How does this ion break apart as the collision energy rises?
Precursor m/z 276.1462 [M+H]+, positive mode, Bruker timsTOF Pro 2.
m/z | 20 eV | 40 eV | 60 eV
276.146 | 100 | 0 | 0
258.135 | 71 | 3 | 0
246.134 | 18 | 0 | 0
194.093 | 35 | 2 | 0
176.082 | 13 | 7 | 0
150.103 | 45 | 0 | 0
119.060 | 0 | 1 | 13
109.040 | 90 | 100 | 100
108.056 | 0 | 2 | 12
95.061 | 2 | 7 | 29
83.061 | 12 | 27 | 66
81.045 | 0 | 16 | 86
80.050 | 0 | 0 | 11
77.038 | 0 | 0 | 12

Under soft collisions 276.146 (C13H18N5O2+) leads; under hard collisions 109.040 (C5H5N2O+) leads.
Fragmentation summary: 258.135 C13H16N5O+, 246.134 C12H16N5O+, 194.093 C9H12N3O2+, 176.082 C9H10N3O+, 150.103 C8H12N3+, 119.060 C7H7N2+, 109.040 C5H5N2O+, 108.056 C5H6N3+
Neutral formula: C13H17N5O2
Enter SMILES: Cn1cc(C2OCCC2NC(=O)c2cncn2C)cn1
